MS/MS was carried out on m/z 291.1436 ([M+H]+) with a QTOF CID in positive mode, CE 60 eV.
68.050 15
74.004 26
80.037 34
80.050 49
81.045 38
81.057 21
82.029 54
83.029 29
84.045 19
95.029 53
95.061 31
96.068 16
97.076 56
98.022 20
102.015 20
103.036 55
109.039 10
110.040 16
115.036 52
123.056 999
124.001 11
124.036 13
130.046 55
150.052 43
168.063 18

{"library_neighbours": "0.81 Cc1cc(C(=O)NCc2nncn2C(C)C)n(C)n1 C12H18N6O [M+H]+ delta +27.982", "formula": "C12H17F3N4O", "fragments": "130.046 C6H6F2N+, 123.056 C6H7N2O+, 103.036 C5H5F2+, 97.076 C5H9N2+, 82.029 C4H4NO+", "smiles": "Cc1cc(C(=O)N2CC(N)CCC2C(F)(F)F)n(C)n1", "name": "1-(1,3-dimethyl-1H-pyrazole-5-carbonyl)-6-(trifluoromethyl)piperidin-3-amine"}
